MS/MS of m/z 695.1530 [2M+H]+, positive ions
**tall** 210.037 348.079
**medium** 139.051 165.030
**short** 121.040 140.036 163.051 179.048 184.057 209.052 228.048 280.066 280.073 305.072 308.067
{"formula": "C16H11F2N3O4", "fragments": "348.079 C16H12F2N3O4+, 139.051 C6H7N2O2+, 121.040 C6H5N2O+", "groups": "amide, benzene ring, pyridine", "smiles": "O=C(Nc1cc(-c2ccc(OC(F)F)cc2)no1)c1cc[nH]c(=O)c1", "name": "N-{3-[4-(difluoromethoxy)phenyl]-1,2-oxazol-5-yl}-2-oxo-1,2-dihydropyridine-4-carboxamide", "instrument": "Bruker timsTOF Pro 2", "collision_energy": "40 eV", "ccs": "237.3"}
